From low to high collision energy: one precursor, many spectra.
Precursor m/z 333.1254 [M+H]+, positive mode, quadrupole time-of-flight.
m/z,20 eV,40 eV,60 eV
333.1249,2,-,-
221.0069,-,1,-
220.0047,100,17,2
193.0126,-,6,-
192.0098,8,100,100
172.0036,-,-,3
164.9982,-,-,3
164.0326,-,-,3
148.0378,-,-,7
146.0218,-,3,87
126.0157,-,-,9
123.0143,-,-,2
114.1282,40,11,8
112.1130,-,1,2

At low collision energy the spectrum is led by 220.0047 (C8H5F3NOS+); at high energy, 192.0098 (C7H5F3NS+) takes over.
FRAGMENTS: 220.0047 C8H5F3NOS+; 192.0098 C7H5F3NS+; 146.0218 C6H3F3N+; 114.1282 C7H16N+
FORMULA: C15H19F3N2OS
SMILES: CC1CC(C)CN(C(=O)CSc2ccc(C(F)(F)F)cn2)C1
